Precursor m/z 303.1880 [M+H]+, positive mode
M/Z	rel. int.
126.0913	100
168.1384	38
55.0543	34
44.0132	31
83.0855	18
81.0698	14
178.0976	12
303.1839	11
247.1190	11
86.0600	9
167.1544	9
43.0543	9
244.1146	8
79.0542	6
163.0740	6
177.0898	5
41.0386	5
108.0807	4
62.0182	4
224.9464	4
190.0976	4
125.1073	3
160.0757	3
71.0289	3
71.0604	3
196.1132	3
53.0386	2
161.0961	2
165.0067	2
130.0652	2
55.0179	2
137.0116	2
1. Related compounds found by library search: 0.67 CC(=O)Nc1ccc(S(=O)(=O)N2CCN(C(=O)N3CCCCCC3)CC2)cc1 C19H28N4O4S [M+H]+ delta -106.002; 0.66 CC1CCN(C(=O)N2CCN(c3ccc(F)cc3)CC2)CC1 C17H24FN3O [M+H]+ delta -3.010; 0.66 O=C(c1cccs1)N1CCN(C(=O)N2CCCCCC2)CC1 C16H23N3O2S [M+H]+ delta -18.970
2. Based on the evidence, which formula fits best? C15H24F2N2O2
3. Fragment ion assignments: 168.1384 C10H18NO+, 126.0913 C7H12NO+, 83.0855 C6H11+, 55.0543 C4H7+, 44.0132 CH2NO+
4. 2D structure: CC(C)NC(=O)C1CCCC(NC(=O)C2C(C)C2(F)F)C1
5. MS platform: Orbitrap ID-X, MSn scans merged into one pseudo-MS2
6. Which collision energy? NCE 20/30/40/60 merged
